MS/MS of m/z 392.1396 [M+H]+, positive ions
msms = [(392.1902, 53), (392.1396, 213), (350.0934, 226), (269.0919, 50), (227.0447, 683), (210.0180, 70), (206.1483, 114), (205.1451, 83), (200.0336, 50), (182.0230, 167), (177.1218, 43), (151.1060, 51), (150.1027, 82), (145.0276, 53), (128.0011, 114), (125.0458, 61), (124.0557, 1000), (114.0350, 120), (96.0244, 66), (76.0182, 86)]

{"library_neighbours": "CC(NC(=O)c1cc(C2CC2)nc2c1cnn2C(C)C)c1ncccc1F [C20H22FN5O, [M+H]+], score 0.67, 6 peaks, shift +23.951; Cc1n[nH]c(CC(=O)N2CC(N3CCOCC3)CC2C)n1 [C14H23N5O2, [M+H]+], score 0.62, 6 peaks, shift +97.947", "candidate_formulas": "C17H19ClFN7O (-0.1 ppm), C16H19FN7O2P (+0.3 ppm), C17H27ClFN3S2 (+1.1 ppm), C15H23F5NO3P (-3.2 ppm), C16H32Cl2FNS2 (-3.6 ppm); 64 CHNOPSFCl formulas within 5 ppm", "formula": "C17H19ClFN7O", "fragments": "350.0934 C14H14ClFN7O+; 227.0447 C7H8ClN6O+; 124.0557 C7H7FN+", "groups": "pyridine, pyrazole, pyrimidine, aryl fluoride, aryl chloride", "name": "AZ-23", "smiles": "CC(C)Oc1cc(Nc2nc(NC(C)c3ccc(F)cn3)ncc2Cl)[nH]n1", "instrument": "Orbitrap ID-X, MSn scans merged into one pseudo-MS2", "collision_energy": "merged NCE 20/30/40/60"}
